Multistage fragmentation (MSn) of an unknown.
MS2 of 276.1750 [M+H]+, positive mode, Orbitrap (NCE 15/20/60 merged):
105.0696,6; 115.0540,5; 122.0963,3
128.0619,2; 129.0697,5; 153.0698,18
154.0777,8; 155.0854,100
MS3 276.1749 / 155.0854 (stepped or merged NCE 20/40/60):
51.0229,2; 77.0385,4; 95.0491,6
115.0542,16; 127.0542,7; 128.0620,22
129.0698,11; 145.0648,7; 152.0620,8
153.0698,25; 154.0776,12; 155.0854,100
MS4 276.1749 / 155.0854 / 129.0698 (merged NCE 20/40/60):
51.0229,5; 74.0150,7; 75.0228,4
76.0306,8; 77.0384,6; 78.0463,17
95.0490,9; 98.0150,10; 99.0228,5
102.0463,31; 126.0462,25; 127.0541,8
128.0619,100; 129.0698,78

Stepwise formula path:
C20H22N+, minus C8H11N gives C12H11+, minus C2H2 gives C10H9+
FORMULA	C20H21N
SMILES	CC(NC(C)c1cccc2ccccc12)c1ccccc1
